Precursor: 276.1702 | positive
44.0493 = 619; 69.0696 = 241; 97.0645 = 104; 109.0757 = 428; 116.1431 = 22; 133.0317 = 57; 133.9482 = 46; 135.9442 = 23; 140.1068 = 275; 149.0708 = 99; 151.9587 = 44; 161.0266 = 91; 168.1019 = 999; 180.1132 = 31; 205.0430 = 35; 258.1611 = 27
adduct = [M+H]+
formula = C15H21N3O2
fragments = 180.1132 C9H14N3O+, 168.1019 C9H14NO2+, 149.0708 C8H9N2O+, 140.1068 C8H14NO+, 109.0757 C6H9N2+, 97.0645 C6H9O+, 69.0696 C5H9+, 44.0493 C2H6N+
groups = amide, pyridine
name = 2-(1-cyclopentyl-N-methylformamido)-N-(4-methylpyridin-2-yl)acetamide
smiles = Cc1ccnc(NC(=O)CN(C)C(=O)C2CCCC2)c1
instrument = Orbitrap ID-X
collision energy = 30% (normalized)
